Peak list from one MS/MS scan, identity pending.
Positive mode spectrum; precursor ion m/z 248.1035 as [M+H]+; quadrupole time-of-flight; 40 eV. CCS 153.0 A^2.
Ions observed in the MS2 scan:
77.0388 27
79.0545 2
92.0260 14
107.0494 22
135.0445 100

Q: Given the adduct [M+H]+, what is the neutral mass? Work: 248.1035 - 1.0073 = 247.0962 Da.
There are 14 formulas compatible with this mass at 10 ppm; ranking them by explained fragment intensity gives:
C12H13N3O3 +2.2 ppm, 100%
C7H14ClN7O +5.6 ppm, 100%
C7H16F3N3OS -1.6 ppm, 69%
C9H17ClF3NO +4.6 ppm, 69%
C7H13F4N3O2 +7.4 ppm, 69%
Coverage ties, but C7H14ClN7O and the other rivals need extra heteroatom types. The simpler C12H13N3O3 is right (+2.2 ppm; RDBE 8).
Fragment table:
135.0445 C8H7O2+, loss of C4H7N3O; methylenedioxybenzyl or methoxybenzoyl
107.0494 C7H7O+, loss of C5H7N3O2
92.0260 C4H2N3+, loss of C8H12O3
77.0388 C6H5+, loss of C6H9N3O3; phenyl
Everything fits CCc1nonc1NC(=O)c1ccc(OC)cc1, a C12H13N3O3 molecule.
